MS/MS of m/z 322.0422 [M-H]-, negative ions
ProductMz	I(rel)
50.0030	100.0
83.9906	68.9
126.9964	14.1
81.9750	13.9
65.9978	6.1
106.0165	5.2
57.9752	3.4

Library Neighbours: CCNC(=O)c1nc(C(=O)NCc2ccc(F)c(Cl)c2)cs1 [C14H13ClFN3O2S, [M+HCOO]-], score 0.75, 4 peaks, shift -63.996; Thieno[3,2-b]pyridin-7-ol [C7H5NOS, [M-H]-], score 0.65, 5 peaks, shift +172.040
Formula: C14H14ClN3O2S
Name: N4-[2-(4-CHLOROPHENYL)ETHYL]-N2-METHYL-1,3-THIAZOLE-2,4-DICARBOXAMIDE
Smiles: CNC(=O)c1nc(C(=O)NCCc2ccc(Cl)cc2)cs1
Instrument: Orbitrap ID-X
Collision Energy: NCE 60%
